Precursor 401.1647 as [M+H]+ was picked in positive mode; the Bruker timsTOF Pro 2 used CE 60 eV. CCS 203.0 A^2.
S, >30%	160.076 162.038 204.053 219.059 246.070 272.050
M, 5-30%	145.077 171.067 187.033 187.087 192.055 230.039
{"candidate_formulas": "C20H24N4O3S (+1.3 ppm), C25H21FN2O2 (-3.2 ppm), C10H25ClF4N8S (+6.7 ppm); 128 CHNOPSFCl formulas within 10 ppm", "formula": "C20H24N4O3S", "fragments": "272.050 C13H10N3O2S+, 246.070 C12H12N3OS+, 219.059 C11H11N2OS+", "groups": "lactam, urea, benzene ring, thiazole", "smiles": "CC(CC1CCOC1)NC(=O)Nc1nc(-c2ccc3c(c2)CCC(=O)N3)cs1"}
